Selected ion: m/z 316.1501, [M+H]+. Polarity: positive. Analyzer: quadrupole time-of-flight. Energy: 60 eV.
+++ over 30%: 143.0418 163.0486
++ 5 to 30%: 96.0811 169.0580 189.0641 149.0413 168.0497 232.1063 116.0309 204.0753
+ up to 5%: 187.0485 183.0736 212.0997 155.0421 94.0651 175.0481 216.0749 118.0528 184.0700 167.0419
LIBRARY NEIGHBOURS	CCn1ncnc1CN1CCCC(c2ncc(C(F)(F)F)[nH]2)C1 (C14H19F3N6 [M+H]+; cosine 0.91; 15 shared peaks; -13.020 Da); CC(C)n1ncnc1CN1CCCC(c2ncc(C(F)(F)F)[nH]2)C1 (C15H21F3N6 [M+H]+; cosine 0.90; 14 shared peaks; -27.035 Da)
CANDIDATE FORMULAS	C14H19F6N (+2.1 ppm), C13H27ClFNO2S (-2.2 ppm), C12H16F3N7 (+2.8 ppm), C15H23FNO3P (+9.1 ppm); 34 CHNOPSFCl formulas within 10 ppm
FORMULA	C12H16F3N7
PRECURSOR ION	C12H17F3N7+
SMILES	Cn1nnnc1CN1CCCC(c2ncc(C(F)(F)F)[nH]2)C1
NAME	1-[(1-methyl-1H-1,2,3,4-tetrazol-5-yl)methyl]-3-[5-(trifluoromethyl)-1H-imidazol-2-yl]piperidine
